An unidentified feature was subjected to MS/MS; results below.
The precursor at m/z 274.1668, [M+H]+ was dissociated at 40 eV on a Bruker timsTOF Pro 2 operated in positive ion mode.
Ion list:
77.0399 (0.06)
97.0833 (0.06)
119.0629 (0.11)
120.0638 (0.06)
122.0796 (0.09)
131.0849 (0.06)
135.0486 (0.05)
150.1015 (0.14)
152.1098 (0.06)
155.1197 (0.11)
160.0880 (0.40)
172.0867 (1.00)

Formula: C14H19N5O
Smiles: c1(-c2ccccc2)n[nH]c(CCNC(=O)CN(C)C)n1
